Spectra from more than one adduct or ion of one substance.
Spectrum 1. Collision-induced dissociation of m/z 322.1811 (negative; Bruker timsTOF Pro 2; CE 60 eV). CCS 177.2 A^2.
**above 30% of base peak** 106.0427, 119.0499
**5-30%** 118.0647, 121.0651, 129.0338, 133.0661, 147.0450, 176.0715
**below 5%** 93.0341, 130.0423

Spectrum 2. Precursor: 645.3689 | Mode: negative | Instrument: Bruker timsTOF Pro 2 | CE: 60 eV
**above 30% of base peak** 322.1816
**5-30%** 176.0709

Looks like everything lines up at 323.1884 from 322.1811 as [M-H]-, 323.1881 from 645.3689 as [2M-H]- neutral.
Which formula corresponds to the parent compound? C21H25NO2
What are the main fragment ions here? from the [2M-H]- precursor, 322.1816 C21H24NO2-, 176.0709 C10H10NO2-
Proposed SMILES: CC1(C)CN(C(=O)CCc2cccc(O)c2)CC1c1ccccc1
